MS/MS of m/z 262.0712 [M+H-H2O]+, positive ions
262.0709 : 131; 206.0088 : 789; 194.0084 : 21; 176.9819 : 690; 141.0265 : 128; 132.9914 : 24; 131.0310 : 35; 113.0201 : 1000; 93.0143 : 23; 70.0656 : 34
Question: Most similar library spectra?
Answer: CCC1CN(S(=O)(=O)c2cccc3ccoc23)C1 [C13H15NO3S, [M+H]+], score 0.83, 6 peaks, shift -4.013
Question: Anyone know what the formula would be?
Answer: C11H15F2NO3S
Question: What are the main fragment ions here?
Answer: 206.0088 C7H6F2NO2S+, 176.9819 C6H3F2O2S+, 113.0201 C6H3F2+, 70.0656 C4H8N+
Question: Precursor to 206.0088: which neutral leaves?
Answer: C4H8
Question: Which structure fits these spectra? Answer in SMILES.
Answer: C(O)(CCC)CNS(=O)(=O)c1cc(F)cc(F)c1
Question: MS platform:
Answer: Bruker timsTOF Pro 2
Question: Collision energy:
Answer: 20/40/60 eV combined
Question: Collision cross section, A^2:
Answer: 148.1
